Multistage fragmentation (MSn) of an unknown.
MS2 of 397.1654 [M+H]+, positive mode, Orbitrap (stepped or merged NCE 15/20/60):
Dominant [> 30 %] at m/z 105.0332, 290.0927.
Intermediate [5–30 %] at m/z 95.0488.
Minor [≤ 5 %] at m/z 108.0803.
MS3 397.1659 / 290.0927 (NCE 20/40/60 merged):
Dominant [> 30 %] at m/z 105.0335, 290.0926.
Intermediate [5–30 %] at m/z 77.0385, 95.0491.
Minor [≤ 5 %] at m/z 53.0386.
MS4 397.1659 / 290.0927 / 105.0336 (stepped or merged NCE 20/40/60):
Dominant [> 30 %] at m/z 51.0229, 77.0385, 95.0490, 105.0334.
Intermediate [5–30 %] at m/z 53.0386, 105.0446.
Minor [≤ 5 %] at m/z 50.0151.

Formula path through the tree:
C24H21N4O2+, minus C7H9N gives C17H12N3O2+, minus C10H7N3O gives C7H5O+
- Assigned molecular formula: C24H20N4O2
- Translate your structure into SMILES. Cc1ccccc1NC(=O)c1cnn(-c2ccccc2)c1NC(=O)c1ccccc1
